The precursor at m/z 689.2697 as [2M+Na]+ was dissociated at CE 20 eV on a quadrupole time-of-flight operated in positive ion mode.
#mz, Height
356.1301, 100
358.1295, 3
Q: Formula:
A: C18H23NO3S
Q: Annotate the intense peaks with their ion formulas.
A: 356.1301 C18H23NNaO3S+
